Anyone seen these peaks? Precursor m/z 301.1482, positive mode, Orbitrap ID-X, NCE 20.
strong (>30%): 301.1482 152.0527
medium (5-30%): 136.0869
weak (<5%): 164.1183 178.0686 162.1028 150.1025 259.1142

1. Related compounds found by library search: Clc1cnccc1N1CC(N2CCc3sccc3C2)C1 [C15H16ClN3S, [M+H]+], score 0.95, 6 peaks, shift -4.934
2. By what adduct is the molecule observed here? [M+H]+
3. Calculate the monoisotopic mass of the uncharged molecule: 300.1409
4. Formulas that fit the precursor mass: C16H20N4S (+0.2 ppm), C12H25FO5S (+0.8 ppm), C11H23F2N2O3P (-1.7 ppm), C12H23ClF2N2O2 (-2.3 ppm), C11H24O9 (-3.7 ppm); 15 CHNOPSFCl formulas within 5 ppm
5. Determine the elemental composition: C16H20N4S
6. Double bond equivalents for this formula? 9
7. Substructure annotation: tertiary amine; thiophene; pyrimidine
8. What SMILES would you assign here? Cc1ncnc(N2CC(N3CCc4sccc4C3)C2)c1C
